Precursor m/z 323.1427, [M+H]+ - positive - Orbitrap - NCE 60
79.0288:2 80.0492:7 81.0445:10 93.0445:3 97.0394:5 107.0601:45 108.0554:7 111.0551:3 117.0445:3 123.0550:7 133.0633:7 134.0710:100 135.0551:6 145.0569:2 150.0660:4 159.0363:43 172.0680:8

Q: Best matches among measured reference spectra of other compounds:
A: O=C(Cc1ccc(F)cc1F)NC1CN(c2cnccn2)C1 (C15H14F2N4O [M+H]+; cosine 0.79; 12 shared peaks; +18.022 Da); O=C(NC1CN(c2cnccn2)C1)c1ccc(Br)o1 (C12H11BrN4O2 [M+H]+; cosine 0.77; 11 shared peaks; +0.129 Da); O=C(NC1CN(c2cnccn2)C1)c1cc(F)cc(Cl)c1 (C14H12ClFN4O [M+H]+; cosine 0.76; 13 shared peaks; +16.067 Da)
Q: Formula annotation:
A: C14H16F2N6O
Q: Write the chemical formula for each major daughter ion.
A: 159.0363 C6H5F2N2O+, 134.0710 C7H8N3+, 107.0601 C6H7N2+
Q: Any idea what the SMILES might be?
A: c1cncc(N2CC(N(C)C(=O)c3cn(C)nc3C(F)F)C2)n1
